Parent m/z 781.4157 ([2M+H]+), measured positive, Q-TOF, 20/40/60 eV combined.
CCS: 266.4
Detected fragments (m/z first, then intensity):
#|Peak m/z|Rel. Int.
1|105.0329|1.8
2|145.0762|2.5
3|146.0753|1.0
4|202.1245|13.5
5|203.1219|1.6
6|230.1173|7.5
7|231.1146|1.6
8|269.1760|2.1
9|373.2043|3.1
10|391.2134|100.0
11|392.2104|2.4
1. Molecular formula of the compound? C23H26N4O2
2. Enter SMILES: CC1(C(=O)NCCc2ccc3cn[nH]c3c2)CCCN(C(=O)c2ccccc2)C1
